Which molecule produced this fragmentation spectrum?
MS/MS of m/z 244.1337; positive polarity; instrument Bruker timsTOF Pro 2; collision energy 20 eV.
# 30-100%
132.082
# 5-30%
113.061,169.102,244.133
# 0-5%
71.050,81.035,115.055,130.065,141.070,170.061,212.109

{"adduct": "[M+H-NH3]+", "formula": "C15H20N2O2", "smiles": "O=C(NC1Cc2ccccc2C1N)C1CC(OC)C1"}
